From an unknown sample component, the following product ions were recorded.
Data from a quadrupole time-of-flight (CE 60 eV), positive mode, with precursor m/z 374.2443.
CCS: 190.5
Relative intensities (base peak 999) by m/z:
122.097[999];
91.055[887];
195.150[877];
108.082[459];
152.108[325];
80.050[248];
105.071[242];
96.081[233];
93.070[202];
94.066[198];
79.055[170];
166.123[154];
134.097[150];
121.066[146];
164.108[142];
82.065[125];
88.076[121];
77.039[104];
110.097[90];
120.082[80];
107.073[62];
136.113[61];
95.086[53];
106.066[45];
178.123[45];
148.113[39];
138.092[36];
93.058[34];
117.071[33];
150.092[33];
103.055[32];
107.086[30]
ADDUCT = [M+H]+
FORMULA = C21H31N3O3
GROUPS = amide; methoxy; secondary amine; tertiary amine; benzene ring; piperidine; pyrrolidine
SMILES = COc1ccccc1CN(C)C(=O)CN1CC2(CCNCC2)C2COCC21
